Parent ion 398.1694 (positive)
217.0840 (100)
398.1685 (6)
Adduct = [M+H]+
Neutral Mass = 397.1613
Formula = C19H22F3N3O3
Fragments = 217.0840 C11H12F3O+
Smiles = Cc1cc(CN(C)C(=O)c2nc(C)c(C)[nH]c2=O)cc(C)c1OCC(F)(F)F
Instrument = Bruker timsTOF Pro 2
Collision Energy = 20 eV
Ccs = 190.9
